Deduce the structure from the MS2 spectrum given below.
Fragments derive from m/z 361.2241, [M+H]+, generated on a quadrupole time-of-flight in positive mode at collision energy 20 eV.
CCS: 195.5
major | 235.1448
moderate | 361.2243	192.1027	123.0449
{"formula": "C19H28N4O3", "smiles": "CCCCc1noc(CN2CCC(NC(=O)c3cc(C)oc3C)CC2)n1", "name": "N-{1-[(3-butyl-1,2,4-oxadiazol-5-yl)methyl]piperidin-4-yl}-2,5-dimethylfuran-3-carboxamide"}
